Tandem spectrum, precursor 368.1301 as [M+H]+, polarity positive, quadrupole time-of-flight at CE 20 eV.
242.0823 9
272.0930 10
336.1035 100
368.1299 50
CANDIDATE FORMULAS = C21H18FNO4 (+2.3 ppm), C16H19ClFN5O2 (+4.6 ppm), C16H21N3O5S (+7.2 ppm), C12H22ClN5O6 (-8.3 ppm); 93 CHNOPSFCl formulas within 10 ppm
FORMULA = C21H18FNO4
SMILES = COCCN1C(=O)c2oc3ccc(C)cc3c(=O)c2C1c1ccc(F)cc1
NAME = 1-(4-fluorophenyl)-2-(2-methoxyethyl)-7-methyl-1H,2H,3H,9H-chromeno[2,3-c]pyrrole-3,9-dione
